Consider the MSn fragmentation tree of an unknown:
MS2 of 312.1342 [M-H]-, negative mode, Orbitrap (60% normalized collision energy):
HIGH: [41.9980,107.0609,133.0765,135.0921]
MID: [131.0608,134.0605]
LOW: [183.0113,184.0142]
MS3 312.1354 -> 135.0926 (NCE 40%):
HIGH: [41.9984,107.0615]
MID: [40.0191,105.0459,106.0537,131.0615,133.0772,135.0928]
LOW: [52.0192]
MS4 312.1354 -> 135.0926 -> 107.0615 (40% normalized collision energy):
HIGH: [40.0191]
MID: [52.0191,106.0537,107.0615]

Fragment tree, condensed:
C17H18N3O3- -(C9H7NO3)-> C8H11N2- -(C2H4)-> C6H7N2-
1. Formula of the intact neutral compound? C17H19N3O3
2. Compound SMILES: O=C(Cc1cn2c(n1)CCCC2)NCc1ccc(C(=O)O)cc1
